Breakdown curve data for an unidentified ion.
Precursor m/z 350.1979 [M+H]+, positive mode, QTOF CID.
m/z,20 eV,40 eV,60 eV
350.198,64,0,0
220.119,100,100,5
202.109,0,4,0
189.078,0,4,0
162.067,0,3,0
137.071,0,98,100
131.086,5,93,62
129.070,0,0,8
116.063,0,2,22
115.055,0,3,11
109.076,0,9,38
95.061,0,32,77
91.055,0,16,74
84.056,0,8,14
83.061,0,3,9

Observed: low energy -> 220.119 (C10H14N5O+) base peak; high energy -> 137.071 (C7H9N2O+) base peak.
Label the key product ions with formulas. 220.119 C10H14N5O+, 137.071 C7H9N2O+, 131.086 C10H11+, 116.063 C9H8+, 115.055 C9H7+, 109.076 C6H9N2+, 95.061 C5H7N2+, 91.055 C7H7+
Composition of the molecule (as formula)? C20H23N5O
Molecular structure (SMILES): Cn1cncc1CCC(=O)Nc1ccnn1C1CCCc2ccccc21
